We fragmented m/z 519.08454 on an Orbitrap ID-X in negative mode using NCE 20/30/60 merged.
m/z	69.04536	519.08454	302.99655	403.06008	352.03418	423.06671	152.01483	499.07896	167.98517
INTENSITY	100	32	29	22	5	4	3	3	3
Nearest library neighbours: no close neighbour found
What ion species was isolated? [M-H]-
Formulas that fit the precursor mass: C24H17ClF4N4O3 (-1.4 ppm), C19H15ClF2N10O4 (-3.1 ppm), C32H21ClO3S (+3.5 ppm), C21H18ClF5N4O4 (-3.6 ppm), C16H30Cl2F3N2O5PS (-4.6 ppm); 326 CHNOPSFCl formulas within 5 ppm
Formula: C21H18ClF5N4O4
Fragment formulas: 499.07896 C21H16ClF4N4O4-
Likely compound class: Anilides
Deduced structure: CCn1c(CO)nn(-c2cc(OC(C)C(F)(F)F)c(C(=O)Nc3c(F)cccc3Cl)cc2F)c1=O
